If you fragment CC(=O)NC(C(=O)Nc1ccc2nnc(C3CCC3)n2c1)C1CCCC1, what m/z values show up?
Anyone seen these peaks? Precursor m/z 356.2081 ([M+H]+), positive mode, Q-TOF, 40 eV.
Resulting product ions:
(98.0971,26)
(108.0564,20)
(161.0831,49)
(187.0621,38)
(189.1145,33)
(203.0935,92)
(215.0936,39)
(231.1250,67)
(241.1455,27)
(269.1764,26)
(328.1775,100)
(356.2092,40)
CCS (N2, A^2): 194.2
